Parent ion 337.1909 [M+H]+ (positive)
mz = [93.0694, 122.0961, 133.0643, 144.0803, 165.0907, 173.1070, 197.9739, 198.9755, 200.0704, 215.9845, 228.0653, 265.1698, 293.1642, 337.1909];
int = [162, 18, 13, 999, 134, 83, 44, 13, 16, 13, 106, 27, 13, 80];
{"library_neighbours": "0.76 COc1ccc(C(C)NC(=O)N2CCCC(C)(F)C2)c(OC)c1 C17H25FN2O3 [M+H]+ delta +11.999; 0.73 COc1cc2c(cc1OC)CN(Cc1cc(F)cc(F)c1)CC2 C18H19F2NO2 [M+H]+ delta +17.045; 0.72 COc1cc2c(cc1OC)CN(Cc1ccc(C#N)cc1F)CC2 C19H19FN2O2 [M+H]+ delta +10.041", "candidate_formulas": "C21H24N2O2 (-0.5 ppm), C16H25ClN6 (+2.1 ppm), C14H24N8S (-2.5 ppm), C15H30Cl2N4 (-3.4 ppm); 15 CHNOPSFCl formulas within 5 ppm", "formula": "C21H24N2O2", "smiles": "CCC1=CC2CN3CCc4c([nH]c5ccccc45)C(C(=O)OC)(C2)C13", "name": "Catharanthine", "reported_from": "Catharanthus roseus, Tabernaemontana divaricata, Tabernaemontana catharinensis, Catharanthus trichophyllus and 2 more", "instrument": "Orbitrap ID-X", "collision_energy": "NCE 30%"}
